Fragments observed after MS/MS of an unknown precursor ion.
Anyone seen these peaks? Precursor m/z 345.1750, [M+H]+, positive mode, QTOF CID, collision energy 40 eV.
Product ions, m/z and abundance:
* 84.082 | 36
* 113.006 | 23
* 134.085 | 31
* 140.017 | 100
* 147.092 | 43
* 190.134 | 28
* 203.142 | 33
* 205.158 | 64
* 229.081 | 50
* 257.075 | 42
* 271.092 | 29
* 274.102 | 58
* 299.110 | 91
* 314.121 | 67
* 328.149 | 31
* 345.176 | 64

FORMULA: C18H24N4OS
NAME: 5-({[3-(4-ethylpiperazin-1-yl)phenyl]amino}methyl)thiophene-3-carboxamide
SMILES: CCN1CCN(c2cccc(NCc3cc(C(N)=O)cs3)c2)CC1
